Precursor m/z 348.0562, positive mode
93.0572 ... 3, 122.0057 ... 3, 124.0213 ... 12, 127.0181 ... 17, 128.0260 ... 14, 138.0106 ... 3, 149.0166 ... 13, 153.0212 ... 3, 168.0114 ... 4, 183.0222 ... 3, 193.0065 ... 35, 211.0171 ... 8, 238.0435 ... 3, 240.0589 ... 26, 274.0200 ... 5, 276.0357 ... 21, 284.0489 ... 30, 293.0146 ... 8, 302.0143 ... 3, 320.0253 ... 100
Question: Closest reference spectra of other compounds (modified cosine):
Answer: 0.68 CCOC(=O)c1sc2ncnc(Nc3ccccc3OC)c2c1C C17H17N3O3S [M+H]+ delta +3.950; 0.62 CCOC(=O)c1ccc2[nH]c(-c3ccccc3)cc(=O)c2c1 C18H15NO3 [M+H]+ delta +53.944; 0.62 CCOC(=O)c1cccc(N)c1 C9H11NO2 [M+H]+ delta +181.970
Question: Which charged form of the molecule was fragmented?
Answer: [M+H]+
Question: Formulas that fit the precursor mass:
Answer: C12H13NO11 (+0.2 ppm), C16H14ClN3O2S (-1.7 ppm), C9H17Cl2FN5O2P (+2.4 ppm), C17H15ClNO3P (+3.2 ppm), C19H7F2N3O2 (-4.9 ppm); 53 CHNOPSFCl formulas within 5 ppm
Question: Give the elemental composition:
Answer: C16H14ClN3O2S
Question: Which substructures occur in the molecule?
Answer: ester, aniline nitrogen, benzene ring, thiophene, pyrimidine, aryl chloride
Question: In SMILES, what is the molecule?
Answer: CCOC(=O)c1sc2ncnc(Nc3ccc(Cl)cc3)c2c1C
Question: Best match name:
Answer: ethyl 4-(4-chloroanilino)-5-methylthieno[2,3-d]pyrimidine-6-carboxylate
Question: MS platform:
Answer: Orbitrap ID-X
Question: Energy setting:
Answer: NCE 60
